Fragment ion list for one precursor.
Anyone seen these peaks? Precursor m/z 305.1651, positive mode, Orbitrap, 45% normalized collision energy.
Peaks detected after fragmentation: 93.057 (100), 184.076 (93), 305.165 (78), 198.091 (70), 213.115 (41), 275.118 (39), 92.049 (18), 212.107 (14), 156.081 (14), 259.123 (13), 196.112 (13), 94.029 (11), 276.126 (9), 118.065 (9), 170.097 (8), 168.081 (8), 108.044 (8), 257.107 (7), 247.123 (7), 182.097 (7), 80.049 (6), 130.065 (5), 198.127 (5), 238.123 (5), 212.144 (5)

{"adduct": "[M+H]+", "neutral_mass": "304.1576", "precursor_ion": "C20H21N2O+", "fragments": "275.118 C18H15N2O+, 213.115 C14H15NO+, 212.107 C14H14NO+, 198.091 C13H12NO+, 184.076 C12H10NO+", "formula": "C20H20N2O", "rdbe": "12", "class": "Organoheterocyclic compounds / Pyridines and derivatives", "groups": "ketone, pyridine", "smiles": "CCC1CC(=Cc2cccnc2)C(=O)C(=Cc2cccnc2)C1"}
